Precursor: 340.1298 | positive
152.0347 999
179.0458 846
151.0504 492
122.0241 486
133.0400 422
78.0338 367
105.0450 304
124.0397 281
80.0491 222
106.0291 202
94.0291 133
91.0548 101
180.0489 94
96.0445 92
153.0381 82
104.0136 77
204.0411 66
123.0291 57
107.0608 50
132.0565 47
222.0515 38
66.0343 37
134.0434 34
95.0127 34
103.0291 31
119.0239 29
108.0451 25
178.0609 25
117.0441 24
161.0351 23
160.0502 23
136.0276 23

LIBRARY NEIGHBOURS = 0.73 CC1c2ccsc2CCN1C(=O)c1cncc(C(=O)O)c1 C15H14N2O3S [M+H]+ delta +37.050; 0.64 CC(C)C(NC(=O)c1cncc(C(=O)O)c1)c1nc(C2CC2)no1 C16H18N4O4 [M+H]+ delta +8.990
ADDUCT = [M+H]+
FORMULA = C18H17N3O4
DIAGNOSTIC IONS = 91.0548 = benzyl/tropylium
NAME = 1-phenylpropyl 1-methyl-2,4-dioxo-1H,2H,3H,4H-pyrido[2,3-d]pyrimidine-6-carboxylate
SMILES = CCC(OC(=O)c1cnc2c(c1)c(=O)[nH]c(=O)n2C)c1ccccc1
INSTRUMENT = Bruker timsTOF Pro 2
COLLISION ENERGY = 60 eV
CCS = 187.6
